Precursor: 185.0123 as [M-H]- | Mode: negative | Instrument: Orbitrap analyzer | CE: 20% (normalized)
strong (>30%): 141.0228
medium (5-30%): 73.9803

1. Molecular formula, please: C7H7ClN2O2
2. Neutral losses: CO2 (carbon dioxide) to 141.0228
3. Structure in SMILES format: O=C(O)c1n[nH]c(C2CC2)c1Cl
